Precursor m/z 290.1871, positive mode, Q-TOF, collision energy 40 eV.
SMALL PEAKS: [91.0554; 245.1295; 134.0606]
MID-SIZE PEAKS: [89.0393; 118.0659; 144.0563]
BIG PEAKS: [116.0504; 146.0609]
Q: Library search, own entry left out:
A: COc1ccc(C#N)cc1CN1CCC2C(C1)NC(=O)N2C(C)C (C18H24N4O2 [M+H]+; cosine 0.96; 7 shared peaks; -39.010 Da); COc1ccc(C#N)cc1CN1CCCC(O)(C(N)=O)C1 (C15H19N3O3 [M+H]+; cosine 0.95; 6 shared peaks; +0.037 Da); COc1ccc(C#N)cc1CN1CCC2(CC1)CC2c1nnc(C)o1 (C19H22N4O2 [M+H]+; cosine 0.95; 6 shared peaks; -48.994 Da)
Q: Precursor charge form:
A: [M+H]+
Q: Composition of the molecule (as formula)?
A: C16H23N3O2
Q: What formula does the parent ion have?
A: C16H24N3O2+
Q: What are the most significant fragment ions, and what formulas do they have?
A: 146.0609 C9H8NO+, 118.0659 C8H8N+, 116.0504 C8H6N+, 91.0554 C7H7+, 89.0393 C7H5+
Q: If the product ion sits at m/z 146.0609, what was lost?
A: C7H16N2O
Q: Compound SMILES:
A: COc1ccc(C#N)cc1CN1CCOC(CN(C)C)C1
